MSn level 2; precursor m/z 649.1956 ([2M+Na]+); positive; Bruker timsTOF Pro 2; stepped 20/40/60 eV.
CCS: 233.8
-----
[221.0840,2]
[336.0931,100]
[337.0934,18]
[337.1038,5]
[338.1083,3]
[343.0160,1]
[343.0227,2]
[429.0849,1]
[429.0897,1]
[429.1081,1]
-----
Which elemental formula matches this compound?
C14H14F3N3O2
